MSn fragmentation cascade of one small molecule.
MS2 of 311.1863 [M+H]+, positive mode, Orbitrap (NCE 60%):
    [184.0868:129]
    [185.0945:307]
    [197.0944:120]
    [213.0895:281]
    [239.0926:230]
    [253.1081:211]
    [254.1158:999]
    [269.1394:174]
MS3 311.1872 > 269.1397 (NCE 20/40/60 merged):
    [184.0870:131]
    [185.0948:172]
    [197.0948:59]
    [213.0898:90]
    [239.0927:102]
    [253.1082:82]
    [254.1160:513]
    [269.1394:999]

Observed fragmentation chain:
C18H23N4O+ -(C3H6)-> C15H17N4O+
{"formula": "C18H22N4O", "smiles": "COc1ccccc1-c1c(C)nn2c(NC(C)C)cc(C)nc12"}
